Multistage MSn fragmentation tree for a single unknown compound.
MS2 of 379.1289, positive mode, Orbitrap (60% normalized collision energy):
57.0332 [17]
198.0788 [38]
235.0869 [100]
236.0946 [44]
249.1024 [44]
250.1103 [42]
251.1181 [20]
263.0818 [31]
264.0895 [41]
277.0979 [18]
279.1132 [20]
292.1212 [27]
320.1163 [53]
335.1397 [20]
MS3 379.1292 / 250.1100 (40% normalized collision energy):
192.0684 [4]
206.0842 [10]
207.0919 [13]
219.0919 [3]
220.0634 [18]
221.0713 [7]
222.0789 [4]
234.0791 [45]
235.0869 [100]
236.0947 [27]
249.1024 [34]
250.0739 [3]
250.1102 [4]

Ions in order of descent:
C21H19N2O5+, minus C5H5O4 gives C16H14N2O+
Adduct: [M+H]+
Formula: C21H18N2O5
Np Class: Alkaloids / Tryptophan alkaloids / Pyrroloquinoline alkaloids
Smiles: n1c2c(cc3c(OC)cccc13)Cn1c-2cc2c(c1=O)COC(=O)C2(O)CC
Name: 9-Methoxycamptothecin
Reported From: Nothapodytes nimmoniana, Ophiorrhiza pumila, Mappia foetida and others
